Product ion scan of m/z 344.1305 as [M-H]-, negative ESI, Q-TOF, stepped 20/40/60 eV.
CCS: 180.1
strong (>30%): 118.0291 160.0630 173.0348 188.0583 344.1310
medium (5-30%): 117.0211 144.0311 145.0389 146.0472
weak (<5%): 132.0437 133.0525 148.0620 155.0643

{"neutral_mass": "345.1372", "candidate_formulas": "C16H25Cl2N3O (+0.9 ppm), C15H19N7OS (+1.7 ppm), C16H21F2NO5 (-2.9 ppm); 61 CHNOPSFCl formulas within 10 ppm", "formula": "C15H19N7OS", "fragments": "188.0583 C8H6N5O-; 173.0348 C7H3N5O-; 160.0630 C7H6N5-; 148.0620 C6H6N5-; 146.0472 C6H4N5-; 144.0311 C6H2N5-; 133.0525 C6H5N4-; 117.0211 C5HN4-", "smiles": "c1nc(N(C)CC(=O)N(C)Cc2csc(CC)n2)c2[nH]cnc2n1", "name": "N-[(2-ethyl-1,3-thiazol-4-yl)methyl]-N-methyl-2-[methyl(7H-purin-6-yl)amino]acetamide"}
